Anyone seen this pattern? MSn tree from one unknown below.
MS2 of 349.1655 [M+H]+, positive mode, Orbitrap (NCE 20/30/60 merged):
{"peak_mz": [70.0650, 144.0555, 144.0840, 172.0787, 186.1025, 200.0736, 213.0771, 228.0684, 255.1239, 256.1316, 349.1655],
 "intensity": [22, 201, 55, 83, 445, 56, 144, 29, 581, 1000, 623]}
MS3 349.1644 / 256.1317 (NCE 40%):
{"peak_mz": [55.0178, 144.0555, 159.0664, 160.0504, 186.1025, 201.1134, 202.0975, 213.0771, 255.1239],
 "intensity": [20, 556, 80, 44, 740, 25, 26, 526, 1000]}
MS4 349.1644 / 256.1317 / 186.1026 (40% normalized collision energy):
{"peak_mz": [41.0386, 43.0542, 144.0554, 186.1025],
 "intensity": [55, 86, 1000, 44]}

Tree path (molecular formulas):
C20H21N4O2+, minus C6H5O gives C14H16N4O+
formula: C20H20N4O2
name: 6-[5-(1-PHENOXYETHYL)-1,2,4-OXADIAZOL-3-YL]-1-PROPYL-1H-1,3-BENZODIAZOLE
smiles: CCCn1cnc2ccc(-c3noc(C(C)Oc4ccccc4)n3)cc21
